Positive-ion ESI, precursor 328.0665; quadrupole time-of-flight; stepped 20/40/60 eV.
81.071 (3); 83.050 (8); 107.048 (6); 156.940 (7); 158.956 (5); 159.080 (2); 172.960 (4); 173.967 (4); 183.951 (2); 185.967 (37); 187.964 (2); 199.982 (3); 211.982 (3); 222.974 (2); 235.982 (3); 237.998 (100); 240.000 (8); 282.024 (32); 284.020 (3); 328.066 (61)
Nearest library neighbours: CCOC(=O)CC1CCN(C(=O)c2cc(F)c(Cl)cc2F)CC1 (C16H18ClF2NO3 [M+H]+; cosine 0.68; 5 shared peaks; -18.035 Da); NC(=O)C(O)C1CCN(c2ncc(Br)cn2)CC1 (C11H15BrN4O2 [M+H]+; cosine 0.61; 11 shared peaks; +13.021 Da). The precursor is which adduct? [M+H]+. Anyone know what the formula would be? C13H18BrN3O2. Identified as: ethyl 2-[1-(5-bromopyrimidin-2-yl)piperidin-4-yl]acetate. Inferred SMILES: N1(c2ncc(Br)cn2)CCC(CC(=O)OCC)CC1.
